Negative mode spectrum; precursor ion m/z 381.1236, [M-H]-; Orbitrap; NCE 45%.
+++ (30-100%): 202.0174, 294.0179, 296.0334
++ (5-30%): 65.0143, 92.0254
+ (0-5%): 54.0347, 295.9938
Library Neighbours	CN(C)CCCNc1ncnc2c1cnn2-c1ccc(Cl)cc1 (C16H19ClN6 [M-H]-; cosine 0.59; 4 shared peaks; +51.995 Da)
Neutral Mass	382.1309
Candidate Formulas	C19H19ClN6O (0.0 ppm), C13H24Cl2F4N4 (-1.4 ppm), C16H28ClFN2OS2 (-1.8 ppm), C9H19F5N8OS (-3.6 ppm); 65 CHNOPSFCl formulas within 5 ppm
Formula	C19H19ClN6O
Rdbe	13
Smiles	CC(CN(C)C)Oc1nc(Nc2cc3cccc(Cl)c3cn2)cnc1C#N
